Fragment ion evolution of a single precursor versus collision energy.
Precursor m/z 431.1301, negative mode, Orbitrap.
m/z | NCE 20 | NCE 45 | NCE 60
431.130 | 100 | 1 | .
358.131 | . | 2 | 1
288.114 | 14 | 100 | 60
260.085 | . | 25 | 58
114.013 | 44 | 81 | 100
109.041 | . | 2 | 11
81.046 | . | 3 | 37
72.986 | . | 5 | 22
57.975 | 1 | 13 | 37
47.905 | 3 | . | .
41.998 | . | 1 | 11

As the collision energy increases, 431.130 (C19H20FN6O3S-) gives way to 114.013 (C3H4N3S-) as the dominant ion.
Q: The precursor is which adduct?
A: [M-H]-
Q: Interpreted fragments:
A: 260.085 C13H11FN3O2-, 114.013 C3H4N3S-, 109.041 C5H5N2O-, 81.046 C4H5N2-, 41.998 CNO-
Q: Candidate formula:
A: C19H21FN6O3S
Q: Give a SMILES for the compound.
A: Cc1nnc(NC(=O)CN2CCC3(CC2)NC(=O)N(Cc2ccc(F)cc2)C3=O)s1
